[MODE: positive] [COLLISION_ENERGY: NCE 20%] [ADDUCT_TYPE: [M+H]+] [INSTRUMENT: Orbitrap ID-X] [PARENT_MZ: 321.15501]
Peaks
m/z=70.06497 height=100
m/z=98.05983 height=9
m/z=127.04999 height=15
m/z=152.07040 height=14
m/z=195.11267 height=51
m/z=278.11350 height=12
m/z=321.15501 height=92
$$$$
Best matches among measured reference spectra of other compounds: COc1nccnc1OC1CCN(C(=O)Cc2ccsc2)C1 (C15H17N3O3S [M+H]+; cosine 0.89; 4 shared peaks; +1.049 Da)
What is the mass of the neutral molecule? 320.1485
Formulas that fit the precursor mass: C16H21FN4S (+2.0 ppm), C15H20N4O4 (-2.3 ppm), C14H23F2N2O2P (+3.8 ppm); 14 CHNOPSFCl formulas within 5 ppm
Assigned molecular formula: C15H20N4O4
Assign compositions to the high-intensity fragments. 278.11350 C13H16N3O4+, 195.11267 C10H15N2O2+, 152.07040 C8H10NO2+, 127.04999 C5H7N2O2+, 70.06497 C4H8N+
